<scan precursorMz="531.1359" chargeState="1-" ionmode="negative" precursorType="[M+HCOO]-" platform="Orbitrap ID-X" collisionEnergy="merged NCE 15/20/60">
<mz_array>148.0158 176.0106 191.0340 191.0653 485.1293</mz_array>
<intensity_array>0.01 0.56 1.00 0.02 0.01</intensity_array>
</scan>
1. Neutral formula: C21H26O13
2. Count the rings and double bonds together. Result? 9
3. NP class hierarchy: Shikimates and Phenylpropanoids; Coumarins
4. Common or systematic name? Fabiatrin
5. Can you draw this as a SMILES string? COc1cc2ccc(=O)oc2cc1OC1OC(COC2OCC(O)C(O)C2O)C(O)C(O)C1O
6. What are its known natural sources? Atractylodes lancea
